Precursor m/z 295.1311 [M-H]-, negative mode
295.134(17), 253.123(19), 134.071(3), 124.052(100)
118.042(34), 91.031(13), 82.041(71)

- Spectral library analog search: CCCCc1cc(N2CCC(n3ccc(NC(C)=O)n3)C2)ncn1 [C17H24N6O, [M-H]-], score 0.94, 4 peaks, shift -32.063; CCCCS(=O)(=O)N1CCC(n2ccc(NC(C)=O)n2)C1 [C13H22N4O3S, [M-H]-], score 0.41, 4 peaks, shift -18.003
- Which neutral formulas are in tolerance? C15H16N6O (-0.6 ppm), C15H24N2S2 (+1.0 ppm), C7H18ClFN10 (-1.6 ppm), C8H21N6O4P (+7.4 ppm); 29 CHNOPSFCl formulas within 10 ppm
- Based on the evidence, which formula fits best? C15H16N6O
- Formula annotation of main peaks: 124.052 C5H6N3O-; 118.042 C6H4N3-; 82.041 C3H4N3-
- Proposed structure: CC(=O)Nc1ccn(C2CCN(c3cccc(C#N)n3)C2)n1
- Name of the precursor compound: N-{1-[1-(6-cyanopyridin-2-yl)pyrrolidin-3-yl]-1H-pyrazol-3-yl}acetamide
- Instrument: Bruker timsTOF Pro 2
- Energy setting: 20/40/60 eV combined
- Collision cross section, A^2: 176.7
